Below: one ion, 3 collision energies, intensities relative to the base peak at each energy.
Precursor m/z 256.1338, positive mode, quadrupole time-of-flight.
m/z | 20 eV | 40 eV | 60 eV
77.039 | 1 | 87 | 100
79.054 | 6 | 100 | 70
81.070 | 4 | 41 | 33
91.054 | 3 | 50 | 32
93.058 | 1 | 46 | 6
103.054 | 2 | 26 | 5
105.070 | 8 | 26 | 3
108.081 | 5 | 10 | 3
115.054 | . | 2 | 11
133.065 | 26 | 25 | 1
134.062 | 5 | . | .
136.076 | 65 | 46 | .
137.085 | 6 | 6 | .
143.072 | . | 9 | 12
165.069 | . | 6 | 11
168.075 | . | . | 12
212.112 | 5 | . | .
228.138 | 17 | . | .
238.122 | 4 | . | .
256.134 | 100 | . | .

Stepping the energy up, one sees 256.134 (C16H18NO2+) lose its lead to 77.039 (C6H5+).
1. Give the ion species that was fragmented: [M+H-CH3OH]+
2. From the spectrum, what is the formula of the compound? C17H21NO3
3. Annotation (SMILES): COCCc1ccc(OCc2noc3c2CCCC3)cc1
